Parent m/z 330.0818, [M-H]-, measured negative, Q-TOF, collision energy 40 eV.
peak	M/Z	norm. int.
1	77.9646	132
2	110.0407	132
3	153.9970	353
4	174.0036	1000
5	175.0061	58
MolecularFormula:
C14H18FNO5S
Compound:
3-(2-fluorobenzenesulfonamido)-2-(oxan-4-yl)propanoic acid
What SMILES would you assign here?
O=C(O)C(CNS(=O)(=O)c1ccccc1F)C1CCOCC1
